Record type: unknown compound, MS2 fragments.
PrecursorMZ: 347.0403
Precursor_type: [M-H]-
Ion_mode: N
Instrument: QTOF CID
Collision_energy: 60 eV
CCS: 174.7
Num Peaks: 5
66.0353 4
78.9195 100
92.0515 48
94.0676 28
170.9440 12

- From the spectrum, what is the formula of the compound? C16H17BrN2O2
- What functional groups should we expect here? amide; nitrile; benzene ring; aryl bromide
- Give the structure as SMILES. C(#N)C1(C(=O)NC2CCOc3c(Br)cccc32)CCCC1
